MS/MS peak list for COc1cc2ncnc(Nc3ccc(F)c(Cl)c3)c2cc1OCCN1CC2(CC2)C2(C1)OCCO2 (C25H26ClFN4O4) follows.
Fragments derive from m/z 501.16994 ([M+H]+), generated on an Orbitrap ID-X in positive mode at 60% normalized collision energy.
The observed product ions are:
56.04916  54 C3H6N+
67.05384  7 C5H7+
83.04870  7 C5H7O+
95.04878  16 C6H7O+
110.05974  7 C6H8NO+
138.09111  13 C8H12NO+
182.11748  100 C10H16NO2+
320.06039  5 C15H12ClFN3O2+
